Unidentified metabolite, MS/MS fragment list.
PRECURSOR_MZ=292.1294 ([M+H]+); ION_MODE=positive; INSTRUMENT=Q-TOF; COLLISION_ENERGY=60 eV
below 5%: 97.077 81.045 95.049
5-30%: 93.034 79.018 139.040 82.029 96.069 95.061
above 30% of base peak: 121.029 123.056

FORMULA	C14H17N3O4
SMILES	N(C)(Cc1cc(C(=O)O)c(C)o1)C(=O)c1cn(C)nc1C
